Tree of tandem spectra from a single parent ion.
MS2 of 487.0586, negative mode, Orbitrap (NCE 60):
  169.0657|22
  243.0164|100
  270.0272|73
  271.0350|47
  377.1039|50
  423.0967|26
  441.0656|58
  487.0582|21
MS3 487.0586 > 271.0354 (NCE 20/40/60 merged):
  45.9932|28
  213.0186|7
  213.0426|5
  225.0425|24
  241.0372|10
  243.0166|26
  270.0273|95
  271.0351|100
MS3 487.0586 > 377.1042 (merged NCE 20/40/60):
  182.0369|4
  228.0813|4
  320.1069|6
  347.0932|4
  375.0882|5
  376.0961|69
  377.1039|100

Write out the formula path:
C25H15N2O7S- -(C12H8O2S)-> C13H7N2O5-
1. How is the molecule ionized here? [M-H]-
2. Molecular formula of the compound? C25H16N2O7S
3. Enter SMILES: O=c1c2cc([N+](=O)[O-])ccc2oc2cc(NS(=O)(=O)c3ccc(-c4ccccc4)cc3)cc(O)c12
4. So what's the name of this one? PGAM1-IN-2
